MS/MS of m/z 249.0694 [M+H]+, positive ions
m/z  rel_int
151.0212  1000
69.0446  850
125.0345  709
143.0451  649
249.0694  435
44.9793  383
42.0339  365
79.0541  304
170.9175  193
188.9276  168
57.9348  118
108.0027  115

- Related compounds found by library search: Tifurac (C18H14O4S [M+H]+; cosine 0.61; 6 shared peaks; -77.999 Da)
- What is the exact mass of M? 248.0619
- Formula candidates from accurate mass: C6H11F3N2O5 (+0.5 ppm), C12H12N2O2S (+0.7 ppm), C9H16ClF3S (+3.2 ppm); 14 CHNOPSFCl formulas within 5 ppm
- Best-fit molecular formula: C12H12N2O2S
- Precursor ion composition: C12H13N2O2S+
- Label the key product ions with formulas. 151.0212 C8H7OS+, 125.0345 C5H5N2O2+, 69.0446 C3H5N2+
- Predicted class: Organic oxygen compounds > Organooxygen compounds > Carbonyl compounds
- SMILES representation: CSc1ccc(C(=O)c2[nH]c(=O)[nH]c2C)cc1
- Common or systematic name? Enoximone
- Instrument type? Orbitrap ID-X, MSn scans merged into one pseudo-MS2
- Energy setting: stepped or merged NCE 20/30/40/60
